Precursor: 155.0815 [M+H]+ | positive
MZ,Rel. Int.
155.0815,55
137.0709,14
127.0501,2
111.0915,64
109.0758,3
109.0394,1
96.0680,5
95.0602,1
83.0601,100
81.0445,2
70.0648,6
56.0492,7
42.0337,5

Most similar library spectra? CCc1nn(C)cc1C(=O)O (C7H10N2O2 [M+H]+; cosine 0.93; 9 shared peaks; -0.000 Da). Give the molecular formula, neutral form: C7H10N2O2. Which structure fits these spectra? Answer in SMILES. CCc1c(C(=O)O)cnn1C. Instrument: Orbitrap ID-X. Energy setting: NCE 30.
